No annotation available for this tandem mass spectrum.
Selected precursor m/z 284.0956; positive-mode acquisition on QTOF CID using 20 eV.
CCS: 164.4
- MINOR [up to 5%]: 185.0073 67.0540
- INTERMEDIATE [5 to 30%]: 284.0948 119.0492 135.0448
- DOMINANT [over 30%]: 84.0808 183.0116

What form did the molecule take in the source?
[M+H]+
Calculated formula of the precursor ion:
C13H18NO4S+
Which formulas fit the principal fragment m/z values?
183.0116 C8H7O3S+, 119.0492 C8H7O+, 84.0808 C5H10N+
Fragment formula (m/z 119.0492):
C8H7O+
Going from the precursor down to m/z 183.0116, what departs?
C5H11NO
MolecularFormula:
C13H17NO4S
Ring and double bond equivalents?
6
Suggested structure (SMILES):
O=S(=O)(NCC1CCCO1)c1ccc2c(c1)CCO2
